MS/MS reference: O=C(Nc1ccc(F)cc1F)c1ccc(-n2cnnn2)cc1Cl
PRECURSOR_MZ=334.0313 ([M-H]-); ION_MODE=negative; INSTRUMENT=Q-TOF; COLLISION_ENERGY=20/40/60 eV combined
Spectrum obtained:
65.015 7
115.031 86
140.025 14
149.999 6
151.008 45
154.011 8
176.003 26
179.013 9
250.042 18
286.019 100
306.025 7
334.032 19
CCS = 172.6
